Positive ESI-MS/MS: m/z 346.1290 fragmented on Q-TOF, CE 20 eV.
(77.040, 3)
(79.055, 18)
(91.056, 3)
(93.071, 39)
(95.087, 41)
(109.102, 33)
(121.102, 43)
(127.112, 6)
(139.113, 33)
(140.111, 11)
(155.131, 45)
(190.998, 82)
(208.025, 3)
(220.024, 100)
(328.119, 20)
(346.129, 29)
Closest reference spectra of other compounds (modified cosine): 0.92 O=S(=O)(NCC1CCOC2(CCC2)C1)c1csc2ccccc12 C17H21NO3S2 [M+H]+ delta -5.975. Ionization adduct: [M+H]+. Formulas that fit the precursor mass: C9H21F2N7OS2 (0.0 ppm), C10H21ClFN5O5 (+0.6 ppm), C16H21F2NO3S (+2.0 ppm); 67 CHNOPSFCl formulas within 10 ppm. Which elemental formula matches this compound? C16H21F2NO3S. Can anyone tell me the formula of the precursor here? C16H22F2NO3S+. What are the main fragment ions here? 220.024 C8H8F2NO2S+; 190.998 C7H5F2O2S+; 155.131 C9H17NO+; 139.113 C9H15O+; 95.087 C7H11+. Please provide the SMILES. Cc1cc(S(=O)(=O)NCC2CCOC3(CCC3)C2)c(F)cc1F.
